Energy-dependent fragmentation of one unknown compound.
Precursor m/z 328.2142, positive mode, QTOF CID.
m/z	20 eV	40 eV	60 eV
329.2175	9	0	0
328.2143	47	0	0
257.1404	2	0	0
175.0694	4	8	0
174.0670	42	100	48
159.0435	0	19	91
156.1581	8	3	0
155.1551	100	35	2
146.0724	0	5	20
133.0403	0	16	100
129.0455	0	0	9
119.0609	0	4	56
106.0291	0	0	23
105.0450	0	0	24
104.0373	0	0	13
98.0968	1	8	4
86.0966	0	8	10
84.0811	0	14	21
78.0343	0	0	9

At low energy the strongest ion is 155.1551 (C9H19N2+), but at high energy 133.0403 (C7H5N2O+) outgrows it.
adduct: [M+H]+
fragments: 174.0670 C9H8N3O+, 159.0435 C8H5N3O+, 155.1551 C9H19N2+, 146.0724 C8H8N3+, 133.0403 C7H5N2O+, 119.0609 C7H7N2+, 106.0291 C6H4NO+, 105.0450 C6H5N2+
formula: C18H25N5O
smiles: CC1CN(C(=O)c2c[nH]cc2-c2cnn(C)c2)CCN(C2CC2)C1
name: 1-cyclopropyl-6-methyl-4-[4-(1-methyl-1H-pyrazol-4-yl)-1H-pyrrole-3-carbonyl]-1,4-diazepane
